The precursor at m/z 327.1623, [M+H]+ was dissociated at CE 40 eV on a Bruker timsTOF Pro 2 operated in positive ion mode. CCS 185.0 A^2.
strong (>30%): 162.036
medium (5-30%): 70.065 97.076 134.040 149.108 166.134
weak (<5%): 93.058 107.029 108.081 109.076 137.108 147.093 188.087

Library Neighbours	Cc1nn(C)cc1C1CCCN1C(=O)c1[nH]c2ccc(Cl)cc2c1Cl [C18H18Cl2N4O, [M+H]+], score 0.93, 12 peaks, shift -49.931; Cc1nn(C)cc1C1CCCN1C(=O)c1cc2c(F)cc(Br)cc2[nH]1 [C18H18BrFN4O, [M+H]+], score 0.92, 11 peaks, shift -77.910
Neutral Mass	326.1543
Formula	C18H19FN4O
Fragments	166.134 C9H16N3+, 162.036 C9H5FNO+, 149.108 C9H13N2+, 134.040 C8H5FN+, 97.076 C5H9N2+, 70.065 C4H8N+
Smiles	Cc1nn(C)cc1C1CCCN1C(=O)c1cc2cc(F)ccc2[nH]1
